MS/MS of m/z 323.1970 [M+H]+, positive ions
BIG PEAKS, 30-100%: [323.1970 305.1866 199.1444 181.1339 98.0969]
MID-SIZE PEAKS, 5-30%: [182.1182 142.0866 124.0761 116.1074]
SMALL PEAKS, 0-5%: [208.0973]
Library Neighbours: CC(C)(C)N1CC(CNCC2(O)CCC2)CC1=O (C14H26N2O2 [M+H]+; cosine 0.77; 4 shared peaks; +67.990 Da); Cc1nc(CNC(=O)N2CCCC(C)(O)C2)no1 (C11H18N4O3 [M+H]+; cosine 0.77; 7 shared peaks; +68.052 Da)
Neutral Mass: 322.1893
Candidate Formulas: C17H26N2O4 (+1.4 ppm), C12H27ClN6O2 (+4.1 ppm), C11H27N6O3P (+4.6 ppm); 24 CHNOPSFCl formulas within 10 ppm
Formula: C17H26N2O4
Precursor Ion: C17H27N2O4+
Fragments: 305.1866 C17H25N2O3+, 199.1444 C10H19N2O2+, 181.1339 C10H17N2O+, 142.0866 C7H12NO2+, 98.0969 C6H12N+
Neutral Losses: H2O (water) to 305.1866
Smiles: COc1ccc(OC(C)CNC(=O)N2CCCC(C)(O)C2)cc1
Instrument: Bruker timsTOF Pro 2
Collision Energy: 20 eV
Ccs: 180.3
